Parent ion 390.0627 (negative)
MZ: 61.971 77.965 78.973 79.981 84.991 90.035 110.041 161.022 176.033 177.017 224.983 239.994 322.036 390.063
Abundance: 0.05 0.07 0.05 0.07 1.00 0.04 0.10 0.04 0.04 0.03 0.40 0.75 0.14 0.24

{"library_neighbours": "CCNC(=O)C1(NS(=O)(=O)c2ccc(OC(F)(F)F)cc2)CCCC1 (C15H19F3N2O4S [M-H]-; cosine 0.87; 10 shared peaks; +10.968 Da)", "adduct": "[M-H]-", "neutral_mass": "391.0701", "candidate_formulas": "C16H16F3NO5S (-0.4 ppm), C11H17ClF3N5O3S (+1.8 ppm), C9H20Cl2N7O4P (+2.1 ppm), C12H20Cl2FN3O6 (-3.4 ppm); 88 CHNOPSFCl formulas within 5 ppm", "formula": "C16H16F3NO5S", "fragments": "322.036 C12H11F3NO4S-; 239.994 C7H5F3NO3S-; 224.983 C7H4F3O3S-; 84.991 CF3O-; 79.981 H2NO2S-; 78.973 HNO2S-; 77.965 NO2S-; 61.971 NOS-", "smiles": "O=S(=O)(NCC(O)(c1ccco1)C1CC1)c1ccc(OC(F)(F)F)cc1", "instrument": "Orbitrap ID-X, MSn scans merged into one pseudo-MS2", "collision_energy": "NCE 20/30/40/45/60 merged"}
